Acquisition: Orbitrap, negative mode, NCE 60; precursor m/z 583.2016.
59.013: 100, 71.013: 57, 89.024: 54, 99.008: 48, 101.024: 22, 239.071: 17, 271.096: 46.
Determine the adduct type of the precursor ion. [M-H]-. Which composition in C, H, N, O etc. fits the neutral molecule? C27H36O14. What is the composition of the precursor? C27H35O14-. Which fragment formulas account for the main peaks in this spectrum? 89.024 C3H5O3-, 71.013 C3H3O2-, 59.013 C2H3O2-. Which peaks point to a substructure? 59.013 = acetate or sugar cross-ring ion. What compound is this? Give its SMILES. COc1c2c(cc3oc(C)cc(=O)c13)OC(C(C)(C)OC1OC(COC3OCC(O)(CO)C3O)C(O)C(O)C1O)C2.
